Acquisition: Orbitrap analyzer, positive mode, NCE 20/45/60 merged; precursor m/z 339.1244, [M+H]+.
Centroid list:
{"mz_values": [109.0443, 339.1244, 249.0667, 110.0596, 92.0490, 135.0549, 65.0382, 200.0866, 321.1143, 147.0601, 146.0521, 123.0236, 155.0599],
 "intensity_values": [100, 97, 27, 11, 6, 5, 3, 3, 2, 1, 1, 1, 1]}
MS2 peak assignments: 135.0549 C7H7N2O+; 109.0443 C7H6F+; 92.0490 C6H6N+. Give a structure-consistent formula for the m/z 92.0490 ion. C6H6N+. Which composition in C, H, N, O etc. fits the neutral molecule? C18H15FN4O2. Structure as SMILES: Cc1cccc(NC(=O)c2ccc(=O)n(Cc3cccc(F)c3)n2)n1.
